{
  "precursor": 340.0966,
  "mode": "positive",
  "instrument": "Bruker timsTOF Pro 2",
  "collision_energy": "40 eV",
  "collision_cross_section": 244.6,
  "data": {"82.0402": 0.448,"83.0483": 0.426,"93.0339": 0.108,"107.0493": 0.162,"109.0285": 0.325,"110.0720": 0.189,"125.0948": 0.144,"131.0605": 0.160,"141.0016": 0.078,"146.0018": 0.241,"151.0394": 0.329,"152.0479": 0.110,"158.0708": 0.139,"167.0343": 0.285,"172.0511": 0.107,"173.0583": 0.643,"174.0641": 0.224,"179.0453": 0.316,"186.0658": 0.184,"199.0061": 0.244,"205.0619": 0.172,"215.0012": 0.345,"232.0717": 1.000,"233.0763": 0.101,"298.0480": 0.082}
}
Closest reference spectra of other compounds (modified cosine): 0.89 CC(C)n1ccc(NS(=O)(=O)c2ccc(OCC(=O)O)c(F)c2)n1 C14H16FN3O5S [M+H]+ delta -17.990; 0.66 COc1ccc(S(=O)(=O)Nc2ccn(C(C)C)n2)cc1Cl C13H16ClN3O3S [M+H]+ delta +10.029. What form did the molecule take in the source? [M+H]+. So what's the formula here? C14H17N3O5S. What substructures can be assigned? carboxylic acid; sulfonamide; benzene ring; pyrazole. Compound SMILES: CC(C)n1ccc(NS(=O)(=O)c2ccc(OCC(=O)O)cc2)n1.
